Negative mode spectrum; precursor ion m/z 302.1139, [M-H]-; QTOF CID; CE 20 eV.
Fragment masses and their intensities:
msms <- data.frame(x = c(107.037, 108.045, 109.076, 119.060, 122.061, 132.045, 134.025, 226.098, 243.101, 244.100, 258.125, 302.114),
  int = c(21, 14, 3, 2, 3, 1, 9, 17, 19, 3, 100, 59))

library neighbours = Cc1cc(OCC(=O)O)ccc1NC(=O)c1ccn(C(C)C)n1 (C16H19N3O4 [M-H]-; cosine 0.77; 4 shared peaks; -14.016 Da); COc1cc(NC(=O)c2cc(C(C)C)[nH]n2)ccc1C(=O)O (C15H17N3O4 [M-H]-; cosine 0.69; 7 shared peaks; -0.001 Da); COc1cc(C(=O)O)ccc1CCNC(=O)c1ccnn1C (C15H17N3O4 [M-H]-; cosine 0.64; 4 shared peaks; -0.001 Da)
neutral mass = 303.1219
candidate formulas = C15H17N3O4 (-2.4 ppm), C15H20ClF2NO (+3.4 ppm), C12H18FN3O5 (-6.2 ppm), C8H14F5N7 (-6.3 ppm), C11H13N9O2 (+6.5 ppm); 36 CHNOPSFCl formulas within 10 ppm
formula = C15H17N3O4
fragments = 258.125 C14H16N3O2-, 226.098 C13H12N3O-, 108.045 C6H6NO-
smiles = c1c(CCC(=O)Nc2ccc(C(=O)O)cc2OC)cnn1C
name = 3-methoxy-4-[3-(1-methyl-1H-pyrazol-4-yl)propanamido]benzoic acid
